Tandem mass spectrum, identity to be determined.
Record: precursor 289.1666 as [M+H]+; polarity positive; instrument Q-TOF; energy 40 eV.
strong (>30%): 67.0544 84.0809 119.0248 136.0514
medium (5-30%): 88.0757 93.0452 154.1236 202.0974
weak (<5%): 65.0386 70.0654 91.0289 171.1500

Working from [M+H]+: M = 289.1666 - 1.0073 = 288.1593 Da.
Of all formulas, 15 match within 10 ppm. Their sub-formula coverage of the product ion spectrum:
C8H20N10S 0.0 ppm, 93%
C12H21FN4O3 -1.5 ppm, 93%
C15H20N4O2 +2.4 ppm, 100%
C8H20N10S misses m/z 154.1236; C15H20N4O2 gets it as C9H16NO+.
Consensus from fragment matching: C15H20N4O2 (+2.4 ppm error, RDBE 8).
Sub-formulas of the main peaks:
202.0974 C11H12N3O+, loss of C4H9NO
154.1236 C9H16NO+, loss of C6H5N3O
136.0514 C6H6N3O+, loss of C9H15NO
119.0248 C6H3N2O+, loss of C9H18N2O
93.0452 C5H5N2+, loss of C10H16N2O2
84.0809 C5H10N+, loss of C10H11N3O2
67.0544 C5H7+, loss of C10H14N4O2
For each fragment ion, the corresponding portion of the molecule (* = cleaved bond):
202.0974 *C1CCCC1NC(=O)c1ccc(C#N)[nH]1
154.1236 *C1CCCC1N1CCC(O)C1
136.0514 *NC(=O)c1ccc(C#N)[nH]1
119.0248 *C(=O)c1ccc(C#N)[nH]1
On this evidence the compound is 5-cyano-N-[(1R,2S)-2-(3-hydroxypyrrolidin-1-yl)cyclopentyl]-1H-pyrrole-2-carboxamide (C15H20N4O2), SMILES N#Cc1ccc(C(=O)NC2CCCC2N2CCC(O)C2)[nH]1.
